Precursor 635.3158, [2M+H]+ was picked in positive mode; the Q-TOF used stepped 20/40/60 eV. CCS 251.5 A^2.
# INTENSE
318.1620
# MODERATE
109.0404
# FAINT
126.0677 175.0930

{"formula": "C17H20FN3O2", "smiles": "Cn1cnc(C(=O)NCC2(c3ccc(F)cc3)CCOCC2)c1"}
